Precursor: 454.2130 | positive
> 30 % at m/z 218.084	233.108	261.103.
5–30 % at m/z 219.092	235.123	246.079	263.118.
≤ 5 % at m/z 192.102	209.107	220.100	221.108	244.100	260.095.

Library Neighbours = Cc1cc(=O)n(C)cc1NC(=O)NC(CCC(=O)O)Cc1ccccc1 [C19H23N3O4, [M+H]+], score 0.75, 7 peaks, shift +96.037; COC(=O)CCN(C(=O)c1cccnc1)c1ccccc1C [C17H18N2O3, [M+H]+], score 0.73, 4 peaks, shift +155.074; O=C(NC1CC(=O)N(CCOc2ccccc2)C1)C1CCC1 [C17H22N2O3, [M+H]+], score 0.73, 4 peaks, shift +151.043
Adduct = [M+H]+
Candidate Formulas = C15H34F3N5O3S2 (+0.5 ppm), C28H27N3O3 (+1.1 ppm), C19H33ClF5NO3 (-2.6 ppm); 79 CHNOPSFCl formulas within 5 ppm
Formula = C28H27N3O3
Fragments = 263.118 C17H15N2O+; 261.103 C17H13N2O+; 235.123 C16H15N2+; 233.108 C16H13N2+; 218.084 C15H10N2+
Class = Substituted pyrroles
Groups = amide; methoxy; benzene ring; pyridine
Smiles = c1(OC)cc2c(cc1OC)CCN(C(=O)C=Cc1c(-c3ccccc3)n(C)c3ncccc13)C2
Name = SIS3 free base
Instrument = Orbitrap ID-X
Collision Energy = NCE 60
